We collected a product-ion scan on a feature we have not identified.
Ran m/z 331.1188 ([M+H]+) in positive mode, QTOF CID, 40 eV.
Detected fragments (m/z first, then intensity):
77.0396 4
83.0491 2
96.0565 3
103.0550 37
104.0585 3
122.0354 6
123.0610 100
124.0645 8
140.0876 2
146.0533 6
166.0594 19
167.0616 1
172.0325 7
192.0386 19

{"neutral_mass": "330.1104", "precursor_ion": "C14H15F4N4O+", "formula": "C14H14F4N4O", "rdbe": "8", "smiles": "O=C(NCCc1cccc(F)c1)Nc1ccn(CC(F)(F)F)n1", "name": "1-[2-(3-fluorophenyl)ethyl]-3-[1-(2,2,2-trifluoroethyl)-1H-pyrazol-3-yl]urea"}
